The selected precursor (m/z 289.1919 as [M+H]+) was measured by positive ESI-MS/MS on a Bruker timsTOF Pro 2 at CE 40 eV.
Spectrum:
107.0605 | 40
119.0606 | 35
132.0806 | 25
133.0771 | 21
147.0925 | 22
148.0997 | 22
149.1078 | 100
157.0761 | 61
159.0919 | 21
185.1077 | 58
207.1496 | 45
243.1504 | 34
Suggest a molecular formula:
C17H24N2O2
Proposed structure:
CC1CN(c2ccccc2NC(=O)C2CCC2)CC(C)O1
Identified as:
N-[2-(2,6-dimethylmorpholin-4-yl)phenyl]cyclobutanecarboxamide
